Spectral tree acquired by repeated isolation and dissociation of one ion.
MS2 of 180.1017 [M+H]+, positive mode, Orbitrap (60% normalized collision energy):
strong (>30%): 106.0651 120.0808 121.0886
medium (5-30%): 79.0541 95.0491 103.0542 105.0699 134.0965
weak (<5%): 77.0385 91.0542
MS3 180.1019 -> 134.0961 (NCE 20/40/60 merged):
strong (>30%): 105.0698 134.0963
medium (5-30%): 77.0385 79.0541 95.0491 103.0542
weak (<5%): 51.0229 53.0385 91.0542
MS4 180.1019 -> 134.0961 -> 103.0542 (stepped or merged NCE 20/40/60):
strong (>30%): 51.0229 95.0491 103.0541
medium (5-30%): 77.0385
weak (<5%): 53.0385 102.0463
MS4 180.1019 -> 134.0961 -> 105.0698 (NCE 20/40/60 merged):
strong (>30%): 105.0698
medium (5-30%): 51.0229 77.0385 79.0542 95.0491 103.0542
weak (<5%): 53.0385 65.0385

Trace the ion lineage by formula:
C10H14NO2+ -(CH2O2)-> C9H12N+ -(CH5N)-> C8H7+
C10H14NO2+ -(CH2O2)-> C9H12N+ -(CH3N)-> C8H9+
1. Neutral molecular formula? C10H13NO2
2. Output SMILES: Cc1cccc(C)c1NCC(=O)O
